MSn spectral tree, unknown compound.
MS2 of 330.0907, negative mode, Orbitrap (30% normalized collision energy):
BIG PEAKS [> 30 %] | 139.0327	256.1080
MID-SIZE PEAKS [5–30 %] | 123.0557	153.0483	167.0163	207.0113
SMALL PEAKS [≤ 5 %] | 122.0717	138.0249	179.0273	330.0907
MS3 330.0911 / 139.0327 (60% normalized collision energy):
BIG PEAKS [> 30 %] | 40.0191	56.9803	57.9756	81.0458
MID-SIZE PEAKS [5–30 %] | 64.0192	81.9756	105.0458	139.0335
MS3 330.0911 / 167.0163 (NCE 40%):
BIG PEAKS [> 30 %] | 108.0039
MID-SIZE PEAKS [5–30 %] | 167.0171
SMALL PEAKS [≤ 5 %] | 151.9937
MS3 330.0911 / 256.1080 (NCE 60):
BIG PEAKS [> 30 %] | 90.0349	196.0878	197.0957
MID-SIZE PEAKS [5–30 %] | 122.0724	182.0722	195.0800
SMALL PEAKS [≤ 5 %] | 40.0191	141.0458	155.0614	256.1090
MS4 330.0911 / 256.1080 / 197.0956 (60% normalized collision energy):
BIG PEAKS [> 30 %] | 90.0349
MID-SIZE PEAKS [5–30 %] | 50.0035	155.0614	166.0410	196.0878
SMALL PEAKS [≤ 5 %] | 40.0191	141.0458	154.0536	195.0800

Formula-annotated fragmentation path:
C16H16N3O3S-, minus C10H9NO3 gives C6H7N2S-
adduct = [M-H]-
formula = C16H17N3O3S
smiles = COC(=O)c1cccc(NC(=O)CSc2cc(C)nc(C)n2)c1
